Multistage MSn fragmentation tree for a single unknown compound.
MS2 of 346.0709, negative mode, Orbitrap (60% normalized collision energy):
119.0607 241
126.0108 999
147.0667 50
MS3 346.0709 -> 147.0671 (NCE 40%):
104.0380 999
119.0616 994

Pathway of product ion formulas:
C15H13ClN5O3- -(C8H6ClNO3)-> C7H7N4-
Adduct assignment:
[M+HCOO]-
State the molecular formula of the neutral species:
C14H12ClN5O
Canonical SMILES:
Cn1nnc2cc(NC(=O)Nc3ccc(Cl)cc3)ccc21
